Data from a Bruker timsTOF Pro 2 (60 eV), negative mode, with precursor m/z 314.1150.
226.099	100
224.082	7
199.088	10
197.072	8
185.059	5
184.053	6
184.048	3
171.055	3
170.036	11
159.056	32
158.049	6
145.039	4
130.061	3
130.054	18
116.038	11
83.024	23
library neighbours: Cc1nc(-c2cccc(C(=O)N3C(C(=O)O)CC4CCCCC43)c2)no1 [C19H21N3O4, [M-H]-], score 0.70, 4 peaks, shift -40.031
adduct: [M-H]-
neutral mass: 315.1219
candidate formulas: C16H17N3O4 (+1.2 ppm), C11H20F3N3O2S (-1.8 ppm), C17H13N7 (-3.1 ppm), C14H14FN7O (-6.7 ppm), C16H20ClF2NO (+6.8 ppm); 43 CHNOPSFCl formulas within 10 ppm
formula: C16H17N3O4
fragments: 226.099 C13H12N3O-; 170.036 C9H4N3O-; 159.056 C9H7N2O-; 130.054 C8H6N2-; 83.024 C3H3N2O-
groups: carboxylic acid, amide, benzene ring, piperidine
smiles: Cc1nc(-c2cccc(C(=O)N3CCCCC3C(=O)O)c2)no1
name: (2R)-1-[3-(5-methyl-1,2,4-oxadiazol-3-yl)benzoyl]piperidine-2-carboxylic acid
